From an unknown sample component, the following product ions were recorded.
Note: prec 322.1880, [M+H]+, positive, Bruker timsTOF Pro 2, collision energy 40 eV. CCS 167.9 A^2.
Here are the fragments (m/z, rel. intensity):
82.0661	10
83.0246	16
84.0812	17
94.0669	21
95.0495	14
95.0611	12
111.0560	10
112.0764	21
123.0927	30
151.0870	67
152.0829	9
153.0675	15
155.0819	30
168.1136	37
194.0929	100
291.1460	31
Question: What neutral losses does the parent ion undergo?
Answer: CH5N (methylamine) to 291.1460
Question: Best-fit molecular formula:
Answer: C15H23N5O3
Question: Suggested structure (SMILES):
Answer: Cc1noc(C2CCN(C(=O)NC3CCC(=O)N(C)C3)CC2)n1
